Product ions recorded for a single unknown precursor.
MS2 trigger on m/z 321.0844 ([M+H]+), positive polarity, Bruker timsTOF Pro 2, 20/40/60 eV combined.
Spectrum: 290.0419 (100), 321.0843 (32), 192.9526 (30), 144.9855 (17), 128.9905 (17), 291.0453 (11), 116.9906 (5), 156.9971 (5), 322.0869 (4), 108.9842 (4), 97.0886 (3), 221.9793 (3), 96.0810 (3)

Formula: C13H18ClFN2O2S
Smiles: CNCC1CCN(S(=O)(=O)c2ccc(Cl)cc2F)CC1
